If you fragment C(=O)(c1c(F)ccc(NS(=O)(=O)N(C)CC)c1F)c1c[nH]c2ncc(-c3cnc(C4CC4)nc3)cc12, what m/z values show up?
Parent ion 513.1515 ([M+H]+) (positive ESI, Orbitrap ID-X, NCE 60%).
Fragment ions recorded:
390.116 8 C21H14F2N5O+
370.109 4
369.102 3
362.121 3
361.112 2
342.115 5 C20H13FN5+
303.068 4
276.057 3
263.093 28 C15H11N4O+
236.106 100
235.098 3 C14H11N4+
212.106 10
156.025 11 C7H4F2NO+
130.046 2 C6H6F2N+
128.030 27 C6H4F2N+
60.081 10 C3H10N+
58.065 2 C3H8N+
